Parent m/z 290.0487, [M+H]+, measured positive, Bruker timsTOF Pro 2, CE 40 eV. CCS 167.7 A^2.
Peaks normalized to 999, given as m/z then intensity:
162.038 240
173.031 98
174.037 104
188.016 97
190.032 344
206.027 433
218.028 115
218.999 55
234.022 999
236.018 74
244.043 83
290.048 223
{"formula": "C14H11NO4S", "smiles": "O=C(O)c1cnc(C=Cc2ccc3c(c2)OCCO3)s1"}
